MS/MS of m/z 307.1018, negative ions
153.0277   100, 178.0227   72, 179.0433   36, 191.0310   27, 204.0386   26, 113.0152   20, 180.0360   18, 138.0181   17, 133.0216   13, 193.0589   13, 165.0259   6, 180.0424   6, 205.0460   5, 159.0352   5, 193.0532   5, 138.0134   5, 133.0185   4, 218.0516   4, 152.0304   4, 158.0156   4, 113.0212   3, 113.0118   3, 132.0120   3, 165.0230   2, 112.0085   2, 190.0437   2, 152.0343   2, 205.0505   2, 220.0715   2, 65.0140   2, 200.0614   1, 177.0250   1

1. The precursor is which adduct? [M-H]-
2. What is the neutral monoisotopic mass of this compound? 308.1085
3. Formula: C14H14F2N4O2
4. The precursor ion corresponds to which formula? C14H13F2N4O2-
5. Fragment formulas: 204.0386 C10H4F2N3-; 193.0589 C10H7F2N2-; 179.0433 C9H5F2N2-; 178.0227 C8H2F2N3-; 165.0259 C8H3F2N2-
6. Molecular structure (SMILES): COC(=O)N1CCC(Nc2ncnc3cc(F)c(F)cc23)C1
7. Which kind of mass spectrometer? Bruker timsTOF Pro 2
8. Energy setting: 60 eV
9. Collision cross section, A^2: 169.7
